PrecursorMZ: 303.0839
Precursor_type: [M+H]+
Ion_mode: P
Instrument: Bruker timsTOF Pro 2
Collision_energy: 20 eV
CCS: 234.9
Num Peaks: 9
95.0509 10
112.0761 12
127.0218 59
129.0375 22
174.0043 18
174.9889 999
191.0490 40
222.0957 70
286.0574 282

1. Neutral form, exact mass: 302.0759
2. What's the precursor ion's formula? C12H19N2O3S2+
3. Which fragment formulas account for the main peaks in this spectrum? 286.0574 C12H16NO3S2+, 191.0490 C6H11N2O3S+, 174.9889 C6H7O2S2+
4. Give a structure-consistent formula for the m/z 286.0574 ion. C12H16NO3S2+
5. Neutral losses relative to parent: H3N (ammonia) to 286.0574
6. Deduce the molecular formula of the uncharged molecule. C12H18N2O3S2
7. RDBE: 5
8. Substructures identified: amide, sulfonamide, thiophene
9. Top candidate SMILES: Cc1cc(S(=O)(=O)NC2CCCC2C(N)=O)sc1C
